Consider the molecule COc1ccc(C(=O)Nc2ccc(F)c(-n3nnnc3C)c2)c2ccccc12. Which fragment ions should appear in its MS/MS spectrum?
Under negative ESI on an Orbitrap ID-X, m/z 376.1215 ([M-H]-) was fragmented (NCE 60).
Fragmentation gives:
102.022 4
122.028 31
142.042 9
143.049 6
156.020 8
163.055 100
168.045 9
172.051 4
176.026 13
190.042 20
289.066 5
317.061 15
